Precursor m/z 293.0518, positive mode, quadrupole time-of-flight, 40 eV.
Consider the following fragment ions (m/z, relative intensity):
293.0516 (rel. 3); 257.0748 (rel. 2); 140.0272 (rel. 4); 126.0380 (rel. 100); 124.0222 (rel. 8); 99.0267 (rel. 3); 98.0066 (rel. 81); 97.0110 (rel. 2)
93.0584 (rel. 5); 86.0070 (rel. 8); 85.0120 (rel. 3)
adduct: [M+H]+
formula: C14H13ClN2OS
smiles: Cc1cccc(Cl)c1NC(=O)c1cnc(C2CC2)s1
